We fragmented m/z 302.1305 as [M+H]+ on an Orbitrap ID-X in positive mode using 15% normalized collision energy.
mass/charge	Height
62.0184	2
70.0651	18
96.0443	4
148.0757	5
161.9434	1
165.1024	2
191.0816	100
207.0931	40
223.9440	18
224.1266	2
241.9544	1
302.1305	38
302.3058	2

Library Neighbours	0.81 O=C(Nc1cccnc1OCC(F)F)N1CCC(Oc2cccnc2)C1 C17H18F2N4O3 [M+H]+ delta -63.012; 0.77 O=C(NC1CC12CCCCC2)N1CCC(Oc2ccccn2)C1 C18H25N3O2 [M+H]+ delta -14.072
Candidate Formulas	C11H19F4N3S (-1.2 ppm), C10H24ClN3O3S (+1.8 ppm), C16H16FN3O2 (+1.9 ppm), C11H17ClFN7 (+4.7 ppm); 17 CHNOPSFCl formulas within 5 ppm
Formula	C16H16FN3O2
Fragments	207.0931 C11H12FN2O+, 191.0816 C10H11N2O2+, 148.0757 C9H10NO+, 96.0443 C5H6NO+, 70.0651 C4H8N+
Smiles	O=C(Nc1ccc(F)cc1)N1CCC(Oc2ccccn2)C1
